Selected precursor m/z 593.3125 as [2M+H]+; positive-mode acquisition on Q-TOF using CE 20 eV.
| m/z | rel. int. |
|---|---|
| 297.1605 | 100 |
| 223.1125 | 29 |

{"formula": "C18H20N2O2", "fragments": "297.1605 C18H21N2O2+, 223.1125 C16H15O+", "rdbe": "10", "groups": "urea, benzene ring", "smiles": "CNC(=O)NCc1ccc(-c2ccc3c(c2)CC(C)O3)cc1", "name": "3-methyl-1-{[4-(2-methyl-2,3-dihydro-1-benzofuran-5-yl)phenyl]methyl}urea"}
